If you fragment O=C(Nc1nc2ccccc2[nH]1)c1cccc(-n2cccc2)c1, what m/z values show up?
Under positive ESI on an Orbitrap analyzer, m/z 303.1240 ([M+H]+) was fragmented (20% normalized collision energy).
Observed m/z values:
303.1245 (100), 285.1142 (3), 170.0603 (97), 165.0069 (6), 160.0507 (5), 135.0554 (6)
